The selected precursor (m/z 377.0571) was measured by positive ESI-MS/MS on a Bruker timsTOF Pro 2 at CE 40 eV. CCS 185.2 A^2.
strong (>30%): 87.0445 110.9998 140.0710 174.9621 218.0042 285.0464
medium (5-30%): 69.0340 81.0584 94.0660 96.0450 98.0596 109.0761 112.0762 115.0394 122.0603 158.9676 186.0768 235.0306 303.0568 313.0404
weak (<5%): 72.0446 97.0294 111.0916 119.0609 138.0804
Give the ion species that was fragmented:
[M+H]+
Exact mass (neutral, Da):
376.0496
Best-fit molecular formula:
C14H17ClN2O6S
Structure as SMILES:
O=C(O)C1CCC(C(=O)NCCNS(=O)(=O)c2cccc(Cl)c2)O1
